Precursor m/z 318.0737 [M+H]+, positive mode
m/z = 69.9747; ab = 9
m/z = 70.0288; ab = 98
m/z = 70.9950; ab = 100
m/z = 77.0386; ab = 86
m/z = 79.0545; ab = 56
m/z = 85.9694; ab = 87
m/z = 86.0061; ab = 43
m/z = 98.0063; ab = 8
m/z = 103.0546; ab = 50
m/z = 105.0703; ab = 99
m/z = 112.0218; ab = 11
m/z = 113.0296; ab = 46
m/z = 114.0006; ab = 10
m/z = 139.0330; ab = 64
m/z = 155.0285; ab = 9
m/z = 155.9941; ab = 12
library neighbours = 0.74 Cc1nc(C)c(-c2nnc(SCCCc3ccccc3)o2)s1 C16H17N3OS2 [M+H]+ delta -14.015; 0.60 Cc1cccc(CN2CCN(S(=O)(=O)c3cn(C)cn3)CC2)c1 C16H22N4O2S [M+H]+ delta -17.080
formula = C15H15N3OS2
fragments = 114.0006 C4H4NOS+; 113.0296 C5H7NS+; 112.0218 C5H6NS+; 105.0703 C8H9+; 103.0546 C8H7+; 85.9694 C2NOS+; 79.0545 C6H7+; 77.0386 C6H5+
name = 2-(2,4-dimethyl-1,3-thiazol-5-yl)-5-[(2-phenylethyl)sulfanyl]-1,3,4-oxadiazole
smiles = c1(C)nc(C)c(-c2nnc(SCCc3ccccc3)o2)s1
instrument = Bruker timsTOF Pro 2
collision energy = 60 eV
ccs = 178.2
